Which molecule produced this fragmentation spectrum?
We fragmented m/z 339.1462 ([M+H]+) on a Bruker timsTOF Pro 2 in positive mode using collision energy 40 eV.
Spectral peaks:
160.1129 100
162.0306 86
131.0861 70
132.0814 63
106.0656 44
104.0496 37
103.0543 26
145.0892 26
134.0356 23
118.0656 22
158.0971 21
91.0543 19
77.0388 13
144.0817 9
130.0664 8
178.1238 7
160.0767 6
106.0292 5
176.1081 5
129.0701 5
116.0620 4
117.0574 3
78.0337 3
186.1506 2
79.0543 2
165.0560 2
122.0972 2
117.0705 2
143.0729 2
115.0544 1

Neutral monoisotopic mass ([M+H]+): 339.1462 - 1.0073 = 338.1389 Da
We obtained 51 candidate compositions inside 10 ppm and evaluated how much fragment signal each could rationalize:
C15H19FN4O4 -0.3 ppm, 100%
C11H18N10OS +1.0 ppm, 100%
C18H18N4O3 +3.1 ppm, 100%
Parsimony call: C18H18N4O3 (+3.1 ppm, RDBE 12) beats C15H19FN4O4, which covers the fragments equally but needs more heteroatom kinds.
Key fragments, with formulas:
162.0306 C7H4N3O2+, loss of C11H15NO
160.1129 C11H14N+, loss of C7H5N3O3
145.0892 C10H11N+, loss of C8H8N3O3
134.0356 C6H4N3O+, loss of C12H15NO2
132.0814 C9H10N+, loss of C9H9N3O3
131.0861 C10H11+, loss of C8H8N4O3
106.0656 C7H8N+, loss of C11H11N3O3
104.0496 C7H6N+, loss of C11H13N3O3
103.0543 C8H7+, loss of C10H12N4O3
Observed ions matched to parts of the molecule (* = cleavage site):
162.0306 *C(=O)c1ccc2n[nH]c(=O)n2c1
160.1129 *CC1CCN(c2ccccc2)C1
145.0892 *C1CCN(c2ccccc2)C1
134.0356 *c1ccc2n[nH]c(=O)n2c1
The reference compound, O=C(OCC1CCN(c2ccccc2)C1)c1ccc2n[nH]c(=O)n2c1, has the formula C18H18N4O3.
